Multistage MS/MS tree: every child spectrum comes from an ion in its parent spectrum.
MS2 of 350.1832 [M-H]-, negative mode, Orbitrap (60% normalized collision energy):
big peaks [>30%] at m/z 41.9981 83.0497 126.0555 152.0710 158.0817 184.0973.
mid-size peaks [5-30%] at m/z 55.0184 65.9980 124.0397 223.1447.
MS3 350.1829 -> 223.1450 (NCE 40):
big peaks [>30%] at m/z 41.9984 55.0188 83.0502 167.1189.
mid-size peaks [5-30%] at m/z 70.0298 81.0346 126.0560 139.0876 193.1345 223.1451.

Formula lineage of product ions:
C16H24N5O4- -(C4H5N3O2)-> C12H19N2O2-
Composition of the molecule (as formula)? C16H25N5O4
Structure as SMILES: COC1(C(=O)NC2CCN(C(=O)c3cn[nH]n3)C(C)C2)CCCOC1
